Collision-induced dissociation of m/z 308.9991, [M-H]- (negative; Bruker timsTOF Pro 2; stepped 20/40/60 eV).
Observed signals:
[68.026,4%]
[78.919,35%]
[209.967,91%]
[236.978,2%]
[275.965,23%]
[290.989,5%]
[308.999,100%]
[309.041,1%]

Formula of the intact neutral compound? C11H11BrN4O2
Candidate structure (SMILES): COCC(=O)Nc1cc(Br)ccc1-n1cncn1
